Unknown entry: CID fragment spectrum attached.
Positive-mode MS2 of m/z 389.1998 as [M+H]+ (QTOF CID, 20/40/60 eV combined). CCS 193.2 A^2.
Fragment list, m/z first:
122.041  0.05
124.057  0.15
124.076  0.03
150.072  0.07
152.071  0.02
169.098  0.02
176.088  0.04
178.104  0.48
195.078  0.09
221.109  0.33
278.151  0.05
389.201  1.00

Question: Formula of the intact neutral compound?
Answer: C20H25FN4O3
Question: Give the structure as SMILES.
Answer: O=C1NC(=O)C2(C)CN(C(=O)NC3CCN(c4ccc(F)cc4)CC3)CC12C
